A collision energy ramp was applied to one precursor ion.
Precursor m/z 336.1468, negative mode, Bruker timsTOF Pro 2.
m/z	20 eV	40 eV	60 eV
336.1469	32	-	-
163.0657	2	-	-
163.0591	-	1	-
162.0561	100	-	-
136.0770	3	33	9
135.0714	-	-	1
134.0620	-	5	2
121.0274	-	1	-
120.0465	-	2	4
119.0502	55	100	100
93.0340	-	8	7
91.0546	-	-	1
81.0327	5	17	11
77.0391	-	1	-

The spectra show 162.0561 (C9H8NO2-) as the strongest signal at low energy, with 119.0502 (C8H7O-) taking its place at high energy.
adduct: [M-H]-
formula: C18H19N5O2
smiles: CC(NC(=O)Nc1cnn(Cc2ccccn2)c1)c1cccc(O)c1
name: 1-[1-(3-hydroxyphenyl)ethyl]-3-{1-[(pyridin-2-yl)methyl]-1H-pyrazol-4-yl}urea
